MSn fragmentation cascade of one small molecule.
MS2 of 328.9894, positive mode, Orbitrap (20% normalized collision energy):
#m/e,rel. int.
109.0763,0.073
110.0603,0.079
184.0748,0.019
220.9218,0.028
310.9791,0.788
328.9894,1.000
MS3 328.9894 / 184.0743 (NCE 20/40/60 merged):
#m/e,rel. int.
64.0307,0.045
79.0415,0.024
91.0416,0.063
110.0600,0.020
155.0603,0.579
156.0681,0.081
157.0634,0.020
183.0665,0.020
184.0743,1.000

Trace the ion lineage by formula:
C10H10IN4O+, minus H2IO gives C10H8N4+
{"adduct": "[M+H]+", "formula": "C10H9IN4O", "smiles": "O=C(NCc1ccccn1)c1[nH]ncc1I"}
